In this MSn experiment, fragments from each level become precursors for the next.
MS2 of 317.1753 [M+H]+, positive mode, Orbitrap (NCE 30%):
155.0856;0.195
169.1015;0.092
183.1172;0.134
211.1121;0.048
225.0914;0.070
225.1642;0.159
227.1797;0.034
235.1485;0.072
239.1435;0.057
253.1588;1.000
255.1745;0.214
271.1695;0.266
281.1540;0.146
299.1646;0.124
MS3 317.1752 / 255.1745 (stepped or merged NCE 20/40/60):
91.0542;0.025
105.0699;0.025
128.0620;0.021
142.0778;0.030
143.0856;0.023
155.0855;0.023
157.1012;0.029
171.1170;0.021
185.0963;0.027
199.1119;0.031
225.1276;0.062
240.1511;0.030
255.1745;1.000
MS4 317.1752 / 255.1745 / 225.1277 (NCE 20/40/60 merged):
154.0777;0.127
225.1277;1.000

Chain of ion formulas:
C19H25O4+, minus CH2O3 gives C18H23O+, minus C2H6 gives C16H17O+
1. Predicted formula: C19H24O4
2. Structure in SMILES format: C=CC1(C)C=C2C(=O)OC(=O)C3=C(CCCC3(C)C)C2(O)CC1
3. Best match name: 11a-Hydroxy-4,4,9-trimethyl-9-vinyl-1,2,3,4,9,10,11,11a-octahydrodibenzo[c,e]oxepine-5,7-dione
